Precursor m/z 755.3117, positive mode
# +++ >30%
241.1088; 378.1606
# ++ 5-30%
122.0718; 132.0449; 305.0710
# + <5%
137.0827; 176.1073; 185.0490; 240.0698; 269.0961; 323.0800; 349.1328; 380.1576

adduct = [2M+H]+
formula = C17H23N5O3S
smiles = CCN(CC)C(=O)c1ccc(S(=O)(=O)NCc2nncn2C2CC2)cc1
instrument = Bruker timsTOF Pro 2
collision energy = 60 eV
ccs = 266.0
